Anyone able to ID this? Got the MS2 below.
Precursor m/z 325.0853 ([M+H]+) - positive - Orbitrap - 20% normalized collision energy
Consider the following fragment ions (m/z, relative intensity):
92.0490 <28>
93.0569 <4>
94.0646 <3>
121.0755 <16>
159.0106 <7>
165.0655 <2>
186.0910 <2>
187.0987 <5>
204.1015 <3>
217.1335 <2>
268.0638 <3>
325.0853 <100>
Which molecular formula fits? C14H16N2O5S
Molecular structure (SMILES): Cc1cc(S(=O)(=O)N(CC(=O)O)Cc2cccnc2)c(C)o1
